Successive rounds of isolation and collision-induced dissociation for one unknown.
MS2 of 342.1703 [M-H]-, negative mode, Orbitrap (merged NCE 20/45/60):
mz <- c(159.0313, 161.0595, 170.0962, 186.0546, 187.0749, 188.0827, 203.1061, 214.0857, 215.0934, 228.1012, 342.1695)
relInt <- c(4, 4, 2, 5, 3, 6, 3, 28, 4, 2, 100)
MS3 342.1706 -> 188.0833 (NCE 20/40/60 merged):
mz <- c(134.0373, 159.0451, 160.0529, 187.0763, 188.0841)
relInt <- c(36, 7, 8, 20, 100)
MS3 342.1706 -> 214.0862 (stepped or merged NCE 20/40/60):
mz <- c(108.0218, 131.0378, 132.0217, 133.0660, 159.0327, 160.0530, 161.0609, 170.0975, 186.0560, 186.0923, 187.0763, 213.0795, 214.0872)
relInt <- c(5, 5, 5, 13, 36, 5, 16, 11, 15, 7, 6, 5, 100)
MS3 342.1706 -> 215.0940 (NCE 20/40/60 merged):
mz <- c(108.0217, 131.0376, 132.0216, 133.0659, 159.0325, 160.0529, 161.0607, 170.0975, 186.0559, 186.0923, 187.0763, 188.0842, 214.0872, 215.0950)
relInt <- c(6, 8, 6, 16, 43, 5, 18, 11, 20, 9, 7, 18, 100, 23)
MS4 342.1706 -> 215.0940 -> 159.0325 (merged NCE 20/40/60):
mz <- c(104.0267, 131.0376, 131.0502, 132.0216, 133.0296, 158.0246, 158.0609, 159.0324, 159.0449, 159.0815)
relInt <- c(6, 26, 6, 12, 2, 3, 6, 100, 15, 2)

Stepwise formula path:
C20H24NO4- -(C8H12NO2)-> C12H12O2-
C20H24NO4- -(C7H12O2)-> C13H12NO2-
C20H24NO4- -(C7H11O2)-> C13H13NO2- -(C4H8)-> C9H5NO2-
{"formula": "C20H25NO4", "class": "Benzenoids > Phenol ethers > Anisoles", "smiles": "C1CC(C(=O)O)CCC1(C#N)c1ccc(OC)c(OC2CCCC2)c1", "name": "Cilomilast"}
